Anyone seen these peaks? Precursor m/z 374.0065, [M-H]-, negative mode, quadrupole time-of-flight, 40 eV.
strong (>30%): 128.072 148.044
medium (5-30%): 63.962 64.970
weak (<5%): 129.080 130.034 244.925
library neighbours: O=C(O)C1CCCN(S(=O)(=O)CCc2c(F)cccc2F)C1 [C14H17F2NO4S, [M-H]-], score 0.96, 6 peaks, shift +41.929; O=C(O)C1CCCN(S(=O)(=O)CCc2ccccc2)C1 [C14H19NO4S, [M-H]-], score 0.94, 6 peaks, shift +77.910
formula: C14H18BrNO4S
smiles: O=C(O)C1CCCN(S(=O)(=O)CCc2ccccc2Br)C1
